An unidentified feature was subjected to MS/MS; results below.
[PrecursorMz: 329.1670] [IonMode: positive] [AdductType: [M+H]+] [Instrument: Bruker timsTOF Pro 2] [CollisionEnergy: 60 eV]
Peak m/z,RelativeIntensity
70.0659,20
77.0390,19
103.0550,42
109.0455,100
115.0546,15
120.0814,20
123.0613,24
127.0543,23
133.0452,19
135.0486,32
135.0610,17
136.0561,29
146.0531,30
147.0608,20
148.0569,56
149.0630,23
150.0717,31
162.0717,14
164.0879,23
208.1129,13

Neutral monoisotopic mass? 328.1587. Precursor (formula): C19H22FN2O2+. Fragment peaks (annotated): 150.0717 C9H9FN+, 148.0569 C9H7FN+, 146.0531 C10H7F+, 135.0486 C8H6FN+, 109.0455 C7H6F+. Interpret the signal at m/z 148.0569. C9H7FN+. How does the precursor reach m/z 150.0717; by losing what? C10H13NO2. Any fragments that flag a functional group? 109.0455 = fluorobenzyl; 77.0390 = phenyl. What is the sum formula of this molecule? C19H21FN2O2. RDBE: 10. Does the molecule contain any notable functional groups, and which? amide; tertiary amine; benzene ring; morpholine; aryl fluoride. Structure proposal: CC(C(=O)Nc1ccccc1)N1CCOC(c2cccc(F)c2)C1.
